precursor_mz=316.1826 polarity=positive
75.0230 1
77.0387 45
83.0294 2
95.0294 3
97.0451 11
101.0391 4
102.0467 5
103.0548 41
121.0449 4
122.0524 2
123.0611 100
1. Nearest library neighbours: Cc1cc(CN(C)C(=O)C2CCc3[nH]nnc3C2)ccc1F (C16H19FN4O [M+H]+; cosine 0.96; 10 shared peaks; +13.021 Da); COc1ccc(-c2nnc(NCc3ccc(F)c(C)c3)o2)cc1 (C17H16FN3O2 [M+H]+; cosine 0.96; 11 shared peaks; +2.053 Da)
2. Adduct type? [M+H]+
3. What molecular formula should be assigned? C18H22FN3O
4. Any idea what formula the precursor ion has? C18H23FN3O+
5. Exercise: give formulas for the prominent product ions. 123.0611 C8H8F+, 103.0548 C8H7+, 101.0391 C8H5+, 97.0451 C6H6F+, 77.0387 C6H5+
6. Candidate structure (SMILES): Cc1ccc(F)c(Cn2nc(C)c(C3CCCC(=O)N3)c2C)c1
7. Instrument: Bruker timsTOF Pro 2
8. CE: 60 eV
9. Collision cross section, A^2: 179.6
